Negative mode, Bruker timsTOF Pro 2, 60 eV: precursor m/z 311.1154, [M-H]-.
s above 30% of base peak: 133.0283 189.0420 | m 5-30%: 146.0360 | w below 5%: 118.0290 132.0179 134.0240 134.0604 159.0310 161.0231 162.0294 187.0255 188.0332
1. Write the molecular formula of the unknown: C16H16N4O3
2. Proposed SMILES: COc1cccc(CN(C)C(=O)c2cnc3[nH]c(=O)[nH]c3c2)c1
